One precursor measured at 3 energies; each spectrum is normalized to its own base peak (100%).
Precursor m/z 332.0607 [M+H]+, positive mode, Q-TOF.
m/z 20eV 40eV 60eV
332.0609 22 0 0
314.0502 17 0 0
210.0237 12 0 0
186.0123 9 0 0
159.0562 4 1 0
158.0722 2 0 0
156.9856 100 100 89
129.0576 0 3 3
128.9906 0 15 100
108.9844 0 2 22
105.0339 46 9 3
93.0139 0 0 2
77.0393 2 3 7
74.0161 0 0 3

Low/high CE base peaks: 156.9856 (C7H3ClFO+) / 128.9906 (C6H3ClF+).
- Molecular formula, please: C16H11ClFN3O2
- What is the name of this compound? 5-chloro-2-fluoro-N-[(5-phenyl-1,2,4-oxadiazol-3-yl)methyl]benzamide
- Proposed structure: O=C(NCc1noc(-c2ccccc2)n1)c1cc(Cl)ccc1F
